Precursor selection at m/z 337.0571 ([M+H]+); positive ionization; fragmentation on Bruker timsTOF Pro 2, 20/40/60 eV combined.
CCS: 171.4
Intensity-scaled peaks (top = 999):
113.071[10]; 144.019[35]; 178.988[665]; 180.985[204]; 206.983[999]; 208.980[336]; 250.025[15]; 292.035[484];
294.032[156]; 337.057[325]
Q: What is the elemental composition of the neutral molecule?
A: C13H12ClF3N2O3
Q: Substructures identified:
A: amide, benzene ring, morpholine, trifluoromethyl, aryl chloride
Q: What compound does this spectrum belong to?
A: 4-[3-chloro-5-(trifluoromethyl)benzoyl]morpholine-2-carboxamide
Q: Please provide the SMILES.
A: c1c(Cl)cc(C(F)(F)F)cc1C(=O)N1CCOC(C(N)=O)C1
